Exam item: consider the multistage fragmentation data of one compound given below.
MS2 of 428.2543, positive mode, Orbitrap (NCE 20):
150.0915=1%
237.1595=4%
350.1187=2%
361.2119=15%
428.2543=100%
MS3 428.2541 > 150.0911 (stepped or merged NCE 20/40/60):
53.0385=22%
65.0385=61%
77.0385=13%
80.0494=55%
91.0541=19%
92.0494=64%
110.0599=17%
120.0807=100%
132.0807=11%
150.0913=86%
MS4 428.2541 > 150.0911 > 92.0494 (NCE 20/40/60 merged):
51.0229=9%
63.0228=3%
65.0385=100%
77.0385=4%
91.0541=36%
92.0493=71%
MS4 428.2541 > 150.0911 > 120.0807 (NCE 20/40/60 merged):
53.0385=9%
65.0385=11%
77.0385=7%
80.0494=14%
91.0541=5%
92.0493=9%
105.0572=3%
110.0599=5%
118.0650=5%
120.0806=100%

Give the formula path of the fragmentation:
C24H34N3O4+ -(C15H22N2O3)-> C9H12NO+ -(C3H6O)-> C6H6N+
C24H34N3O4+ -(C15H22N2O3)-> C9H12NO+ -(CH2O)-> C8H10N+
Question: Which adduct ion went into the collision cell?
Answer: [M+H]+
Question: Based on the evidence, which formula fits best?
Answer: C24H33N3O4
Question: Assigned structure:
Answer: COc1ccccc1OCCN1CCN(C(=O)CC2(n3cccc3)CCOCC2)CC1
Question: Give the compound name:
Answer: EiM08-39186
